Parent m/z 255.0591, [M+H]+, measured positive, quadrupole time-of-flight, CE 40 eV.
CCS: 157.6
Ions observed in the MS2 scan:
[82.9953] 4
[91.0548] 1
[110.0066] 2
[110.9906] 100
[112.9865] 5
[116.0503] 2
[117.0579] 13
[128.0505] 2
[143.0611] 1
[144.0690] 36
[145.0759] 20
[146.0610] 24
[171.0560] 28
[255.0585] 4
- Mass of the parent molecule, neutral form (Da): 254.0514
- Anyone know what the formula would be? C14H10N2OS
- double_bond_equivalents: 11
- Substructures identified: amide; benzene ring; pyridine; thiophene
- In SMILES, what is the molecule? O=C(Nc1cccc2ncccc12)c1cccs1
- Name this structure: N-(quinolin-5-yl)thiophene-2-carboxamide
